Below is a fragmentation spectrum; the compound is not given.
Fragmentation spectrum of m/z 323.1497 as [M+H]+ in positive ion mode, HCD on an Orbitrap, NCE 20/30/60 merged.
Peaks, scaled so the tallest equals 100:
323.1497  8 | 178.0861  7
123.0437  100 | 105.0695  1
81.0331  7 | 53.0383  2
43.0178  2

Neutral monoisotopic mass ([M+H]+): 323.1497 - 1.0073 = 322.1424 Da
Formula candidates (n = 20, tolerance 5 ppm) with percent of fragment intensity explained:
C10H22N6O4S +0.3 ppm, 94%
C18H18N4O2 -1.7 ppm, 100%
C9H20FN8O2P -2.1 ppm, 100%
C17H22O6 +2.4 ppm, 94%
C10H20ClFN8O -2.6 ppm, 100%
Fragment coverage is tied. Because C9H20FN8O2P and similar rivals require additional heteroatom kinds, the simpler C18H18N4O2 is chosen (-1.7 ppm; RDBE 12).
Explained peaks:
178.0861 C10H12NO2+, loss of C8H7N3
123.0437 C7H7O2+, loss of C11H12N4
81.0331 C5H5O+, loss of C13H14N4O
Pieces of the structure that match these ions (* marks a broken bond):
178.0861 *C1CN(C(=O)c2cc(C)oc2C)C1
123.0437 *C(=O)c1cc(C)oc1C
Structure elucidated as Cc1cc(C(=O)N2CC(n3cc(-c4ccccc4)nn3)C2)c(C)o1; its formula is C18H18N4O2.
